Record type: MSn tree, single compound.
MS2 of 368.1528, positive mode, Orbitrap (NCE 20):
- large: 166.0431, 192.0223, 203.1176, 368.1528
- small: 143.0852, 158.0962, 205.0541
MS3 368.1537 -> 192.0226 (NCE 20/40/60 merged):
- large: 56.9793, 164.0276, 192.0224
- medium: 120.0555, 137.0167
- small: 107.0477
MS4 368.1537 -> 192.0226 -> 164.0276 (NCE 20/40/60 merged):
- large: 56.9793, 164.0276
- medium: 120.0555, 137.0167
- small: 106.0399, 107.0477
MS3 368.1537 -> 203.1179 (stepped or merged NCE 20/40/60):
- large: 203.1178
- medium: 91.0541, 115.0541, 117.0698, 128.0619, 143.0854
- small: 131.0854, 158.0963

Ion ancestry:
C19H22N5OS+ -(C11H16N2)-> C8H6N3OS+ -(CO)-> C7H6N3S+
C19H22N5OS+ -(C7H7N3S)-> C12H15N2O+
By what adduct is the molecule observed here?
[M+H]+
Write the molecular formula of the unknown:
C19H21N5OS
2D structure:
Cn1cc(-c2ncc(C(=O)N3CC(CN)C(c4ccccc4)C3)s2)cn1
